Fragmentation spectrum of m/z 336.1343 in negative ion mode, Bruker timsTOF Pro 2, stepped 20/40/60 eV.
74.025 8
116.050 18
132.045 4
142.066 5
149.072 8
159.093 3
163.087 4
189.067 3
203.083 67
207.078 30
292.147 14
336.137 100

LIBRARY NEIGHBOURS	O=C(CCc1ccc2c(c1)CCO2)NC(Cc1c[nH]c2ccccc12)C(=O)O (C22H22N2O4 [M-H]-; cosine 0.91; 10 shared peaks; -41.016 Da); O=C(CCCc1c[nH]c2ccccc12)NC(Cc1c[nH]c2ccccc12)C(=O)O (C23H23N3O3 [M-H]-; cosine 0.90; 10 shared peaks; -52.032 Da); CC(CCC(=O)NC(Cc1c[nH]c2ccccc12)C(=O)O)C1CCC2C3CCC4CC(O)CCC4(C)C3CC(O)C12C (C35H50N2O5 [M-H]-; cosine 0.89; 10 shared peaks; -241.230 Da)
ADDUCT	[M-H]-
NEUTRAL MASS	337.1426
CANDIDATE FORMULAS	C14H20ClN7O (-0.6 ppm), C12H16FN9O2 (+1.4 ppm), C19H19N3O3 (-3.2 ppm), C17H18F3N3O (+4.1 ppm); 47 CHNOPSFCl formulas within 10 ppm
FORMULA	C19H19N3O3
FRAGMENTS	292.147 C18H18N3O-; 207.078 C10H11N2O3-; 203.083 C11H11N2O2-; 163.087 C9H11N2O-; 149.072 C8H9N2O-; 142.066 C10H8N-; 116.050 C8H6N-; 74.025 C2H4NO2-
DIAGNOSTIC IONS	74.025 = glycinate
SMILES	O=C(CCc1ccccn1)NC(Cc1c[nH]c2ccccc12)C(=O)O
